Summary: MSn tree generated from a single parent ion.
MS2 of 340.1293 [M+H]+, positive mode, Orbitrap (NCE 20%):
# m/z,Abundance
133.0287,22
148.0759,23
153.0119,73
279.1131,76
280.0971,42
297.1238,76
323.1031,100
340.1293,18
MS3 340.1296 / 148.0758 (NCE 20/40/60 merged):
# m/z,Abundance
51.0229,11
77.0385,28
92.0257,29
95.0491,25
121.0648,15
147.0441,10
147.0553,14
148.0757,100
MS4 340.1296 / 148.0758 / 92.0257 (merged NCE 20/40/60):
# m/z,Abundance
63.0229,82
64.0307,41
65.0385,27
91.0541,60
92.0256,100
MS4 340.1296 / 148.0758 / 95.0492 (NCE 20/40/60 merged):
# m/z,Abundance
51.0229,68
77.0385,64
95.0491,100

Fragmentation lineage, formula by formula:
C18H18N3O4+, minus C9H8N2O3 gives C9H10NO+, minus C3H6N gives C6H4O+
C18H18N3O4+, minus C9H8N2O3 gives C9H10NO+, minus C3H3N gives C6H7O+
{"formula": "C18H17N3O4", "smiles": "COc1ccc(C(CC2OC(=O)c3ccccc32)=NNC(N)=O)cc1"}
